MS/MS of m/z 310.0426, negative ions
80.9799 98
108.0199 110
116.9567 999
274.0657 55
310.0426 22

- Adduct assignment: [M-H]-
- Neutral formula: C13H14ClN3O2S
- Major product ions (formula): 274.0657 C13H12N3O2S-, 116.9567 C4H2ClS-, 108.0199 C4H2N3O-, 80.9799 C4HS-
- Best-matching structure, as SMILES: O=C(Nc1cnn(CC2CCCO2)c1)c1ccc(Cl)s1
- MS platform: Orbitrap ID-X
- Energy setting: NCE 30
